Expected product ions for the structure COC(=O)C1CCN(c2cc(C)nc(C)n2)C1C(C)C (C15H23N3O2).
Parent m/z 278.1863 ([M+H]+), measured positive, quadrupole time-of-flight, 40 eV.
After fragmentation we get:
176.119:100 136.087:39 278.187:25 137.095:21 124.087:18 150.103:15 123.080:14 95.086:12 108.069:12 246.161:9 95.050:6 127.076:5
CCS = 168.3
